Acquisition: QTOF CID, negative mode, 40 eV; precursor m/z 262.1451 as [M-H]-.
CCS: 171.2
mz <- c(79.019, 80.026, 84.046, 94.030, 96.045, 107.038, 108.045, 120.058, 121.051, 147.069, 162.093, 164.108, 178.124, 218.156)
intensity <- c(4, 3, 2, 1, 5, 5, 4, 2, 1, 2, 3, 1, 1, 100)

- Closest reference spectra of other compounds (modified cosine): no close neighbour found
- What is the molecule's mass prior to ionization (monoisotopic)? 263.1521
- Elemental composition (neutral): C15H21NO3
- What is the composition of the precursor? C15H20NO3-
- Label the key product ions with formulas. 218.156 C14H20NO-, 107.038 C6H5NO-, 96.045 C5H6NO-
- What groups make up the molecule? carboxylic acid, tertiary amine, piperidine, furan
- Can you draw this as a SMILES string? OC(=O)c1ccc(CN2CCCC(CC=CC)C2)o1
- Identify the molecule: 5-{[3-(but-2-en-1-yl)piperidin-1-yl]methyl}furan-2-carboxylic acid
